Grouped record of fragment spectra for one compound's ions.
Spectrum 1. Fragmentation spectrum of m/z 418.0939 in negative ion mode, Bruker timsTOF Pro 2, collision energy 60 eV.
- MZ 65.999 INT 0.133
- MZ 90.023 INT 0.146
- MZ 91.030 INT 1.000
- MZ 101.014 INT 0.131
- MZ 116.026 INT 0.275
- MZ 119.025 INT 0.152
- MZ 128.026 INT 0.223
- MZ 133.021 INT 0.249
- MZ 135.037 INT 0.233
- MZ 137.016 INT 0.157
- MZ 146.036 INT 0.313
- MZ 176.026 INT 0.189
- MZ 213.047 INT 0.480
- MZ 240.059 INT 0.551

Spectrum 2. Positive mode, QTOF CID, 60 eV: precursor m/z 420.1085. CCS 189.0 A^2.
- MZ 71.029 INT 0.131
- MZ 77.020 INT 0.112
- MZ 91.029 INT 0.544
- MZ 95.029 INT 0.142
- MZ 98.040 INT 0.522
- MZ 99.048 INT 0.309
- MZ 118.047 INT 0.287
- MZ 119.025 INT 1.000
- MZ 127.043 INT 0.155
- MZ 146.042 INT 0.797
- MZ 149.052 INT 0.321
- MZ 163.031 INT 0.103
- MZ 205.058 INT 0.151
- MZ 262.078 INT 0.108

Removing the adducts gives 419.1012 from 418.0939 as [M-H]-; 419.1012 from 420.1085 as [M+H]+.
Question: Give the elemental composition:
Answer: C19H13F4N5O2
Question: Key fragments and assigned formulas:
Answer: from the [M+H]+ precursor, 163.031 C8H4FN2O+, 118.047 C5H6F2N+, 95.029 C6H4F+, 91.029 C5H3N2+, 77.020 C3H3F2+
Question: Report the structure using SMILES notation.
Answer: N#Cc1ccc(C(=O)N2CCC(c3nc(-c4cccc(F)c4)no3)(C(F)(F)F)C2)[nH]1
